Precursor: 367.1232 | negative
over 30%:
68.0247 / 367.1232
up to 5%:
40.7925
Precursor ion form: [M-H]-. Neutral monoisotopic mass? 368.1307. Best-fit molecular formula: C19H20N4O2S. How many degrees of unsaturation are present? 12. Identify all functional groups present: aniline nitrogen; sulfonamide; benzene ring. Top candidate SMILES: O=S(=O)(Nc1ccc(Cn2cncn2)cc1)c1ccc2c(c1)CCCC2. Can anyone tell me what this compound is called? N-{4-[(1H-1,2,4-TRIAZOL-1-YL)METHYL]PHENYL}-5,6,7,8-TETRAHYDRONAPHTHALENE-2-SULFONAMIDE. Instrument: Orbitrap ID-X. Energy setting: NCE 20.
